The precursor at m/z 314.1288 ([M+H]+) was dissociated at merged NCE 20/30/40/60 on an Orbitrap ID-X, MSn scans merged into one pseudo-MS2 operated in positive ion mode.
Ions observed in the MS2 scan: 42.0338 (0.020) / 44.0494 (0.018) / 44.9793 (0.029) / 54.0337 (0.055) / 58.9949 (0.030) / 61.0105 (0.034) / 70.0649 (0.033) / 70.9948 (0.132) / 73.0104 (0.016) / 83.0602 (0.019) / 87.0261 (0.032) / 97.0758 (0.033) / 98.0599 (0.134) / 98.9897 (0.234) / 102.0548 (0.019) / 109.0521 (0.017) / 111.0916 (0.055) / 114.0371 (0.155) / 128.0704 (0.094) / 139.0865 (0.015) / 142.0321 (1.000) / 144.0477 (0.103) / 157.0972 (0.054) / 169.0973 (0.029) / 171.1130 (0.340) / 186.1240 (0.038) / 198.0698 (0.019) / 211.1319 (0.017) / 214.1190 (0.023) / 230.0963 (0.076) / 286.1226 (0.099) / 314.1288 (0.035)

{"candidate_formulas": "C20H15N3O (0.0 ppm), C12H19N5O3S (+2.1 ppm), C11H21ClFN3O4 (+3.4 ppm), C11H24ClN3O3S (-3.7 ppm), C13H12FN9 (+5.0 ppm); 20 CHNOPSFCl formulas within 5 ppm", "formula": "C12H19N5O3S", "fragments": "186.1240 C8H16N3O2+; 171.1130 C8H15N2O2+; 157.0972 C7H13N2O2+; 128.0704 C6H10NO2+; 111.0916 C6H11N2+; 98.0599 C5H8NO+; 70.0649 C4H8N+; 54.0337 C3H4N+", "smiles": "COC(=O)N1CCN(CCNC(=O)c2snnc2C)CC1"}
